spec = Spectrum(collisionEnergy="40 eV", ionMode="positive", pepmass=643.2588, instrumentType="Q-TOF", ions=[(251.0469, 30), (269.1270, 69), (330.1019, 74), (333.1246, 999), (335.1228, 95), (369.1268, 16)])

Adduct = [2M+Na]+
Formula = C15H22N2O3S
Fragments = 333.1246 C15H22N2NaO3S+
Rdbe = 6
